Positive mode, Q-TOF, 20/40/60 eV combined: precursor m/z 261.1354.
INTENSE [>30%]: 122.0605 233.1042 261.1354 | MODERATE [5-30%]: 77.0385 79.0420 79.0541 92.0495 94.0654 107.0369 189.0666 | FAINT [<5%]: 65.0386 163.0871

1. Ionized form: [M+H]+
2. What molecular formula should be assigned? C13H16N4O2
3. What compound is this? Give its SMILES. CCOc1cc(NCc2cccc(OC)n2)ncn1
